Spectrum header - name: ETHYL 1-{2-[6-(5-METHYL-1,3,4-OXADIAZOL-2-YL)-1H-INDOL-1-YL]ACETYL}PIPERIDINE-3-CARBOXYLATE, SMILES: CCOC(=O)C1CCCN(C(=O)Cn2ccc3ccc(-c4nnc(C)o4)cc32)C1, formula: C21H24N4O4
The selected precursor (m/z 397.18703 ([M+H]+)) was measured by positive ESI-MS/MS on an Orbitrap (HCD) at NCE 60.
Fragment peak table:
128.04948 3
134.06006 3
143.06038 9
152.07068 2
156.04434 2
171.05548 15
202.08641 3
212.08208 100
240.07703 2
